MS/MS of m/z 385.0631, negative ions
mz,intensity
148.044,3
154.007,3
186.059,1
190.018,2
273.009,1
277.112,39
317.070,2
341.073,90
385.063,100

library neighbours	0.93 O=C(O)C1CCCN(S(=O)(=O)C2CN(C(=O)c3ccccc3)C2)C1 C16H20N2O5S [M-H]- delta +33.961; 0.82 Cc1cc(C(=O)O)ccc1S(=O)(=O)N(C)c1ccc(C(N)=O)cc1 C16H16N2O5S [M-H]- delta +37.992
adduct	[M-H]-
neutral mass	386.0703
candidate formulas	C16H19ClN2O5S (+0.1 ppm), C11H14ClF3N6O4 (-3.5 ppm), C11H13F3N4O8 (+4.7 ppm), C14H15F5N2O3S (-5.1 ppm), C20H19ClN2S2 (+6.6 ppm); 202 CHNOPSFCl formulas within 10 ppm
formula	C16H19ClN2O5S
fragments	341.073 C15H18ClN2O3S-, 154.007 C7H5ClNO-
smiles	C1C(S(=O)(=O)N2CCCC(C(=O)O)C2)CN1C(=O)c1cccc(Cl)c1
instrument	Bruker timsTOF Pro 2
collision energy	20 eV
ccs	186.7
